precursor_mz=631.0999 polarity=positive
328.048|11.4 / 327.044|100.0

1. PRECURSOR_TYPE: [2M+Na]+
2. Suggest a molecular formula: C11H16N2O4S2
3. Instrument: Bruker timsTOF Pro 2
4. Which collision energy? 20 eV
5. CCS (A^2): 234.7
